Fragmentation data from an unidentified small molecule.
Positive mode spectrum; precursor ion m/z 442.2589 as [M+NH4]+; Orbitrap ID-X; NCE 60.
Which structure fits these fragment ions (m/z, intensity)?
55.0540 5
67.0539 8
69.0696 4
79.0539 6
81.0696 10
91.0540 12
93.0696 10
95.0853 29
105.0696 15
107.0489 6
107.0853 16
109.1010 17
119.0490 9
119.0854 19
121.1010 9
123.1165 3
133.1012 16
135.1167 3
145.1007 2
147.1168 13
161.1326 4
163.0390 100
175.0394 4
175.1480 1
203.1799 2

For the [M+NH4]+ case the neutral comes to 442.2589 - 18.0338 = 424.2251 Da.
Formula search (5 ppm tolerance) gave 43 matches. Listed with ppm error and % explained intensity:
C26H32O5 +0.2 ppm, 100%
C19H32N6O3S -1.4 ppm, 100%
C21H33ClN4O3 +2.3 ppm, 100%
C23H33FO6 -2.5 ppm, 100%
C20H33N4O4P +2.7 ppm, 100%
Tied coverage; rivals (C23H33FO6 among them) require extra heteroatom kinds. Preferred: C26H32O5, +0.2 ppm, RDBE 11.
Consistent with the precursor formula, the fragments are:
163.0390 C9H7O3+, loss of C17H29NO2
133.1012 C10H13+, loss of C16H23NO5
119.0854 C9H11+, loss of C17H25NO5
109.1010 C8H13+, loss of C18H23NO5
107.0853 C8H11+, loss of C18H25NO5
105.0696 C8H9+, loss of C18H27NO5
95.0853 C7H11+, loss of C19H25NO5
Everything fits Coumarin, 7-((decahydro-6-hydroxy-5,5,8a-trimethyl-2-methylene-1-naphthyl)methoxy)-, acetate, C26H32O5, SMILES C=C1CCC2C(C)(C)C(OC(C)=O)CCC2(C)C1COc1ccc2ccc(=O)oc2c1.
NP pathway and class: Shikimates and Phenylpropanoids > Coumarins > Simple coumarins
